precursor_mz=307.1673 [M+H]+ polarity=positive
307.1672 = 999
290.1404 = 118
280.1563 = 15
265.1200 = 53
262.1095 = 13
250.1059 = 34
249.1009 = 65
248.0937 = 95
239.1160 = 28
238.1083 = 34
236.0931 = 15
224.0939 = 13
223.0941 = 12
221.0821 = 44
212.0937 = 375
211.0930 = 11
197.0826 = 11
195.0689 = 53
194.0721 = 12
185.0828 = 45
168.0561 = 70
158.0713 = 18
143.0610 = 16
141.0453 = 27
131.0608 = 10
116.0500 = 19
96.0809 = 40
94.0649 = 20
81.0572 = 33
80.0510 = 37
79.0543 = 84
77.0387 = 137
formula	C17H18N6
fragments	290.1404 C17H16N5+; 212.0937 C11H10N5+; 77.0387 C6H5+
smiles	c1(-n2ncc3c(N4CC5CCC5(N)C4)ncnc32)ccccc1
instrument	Bruker timsTOF Pro 2
collision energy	stepped 20/40/60 eV
ccs	175.4
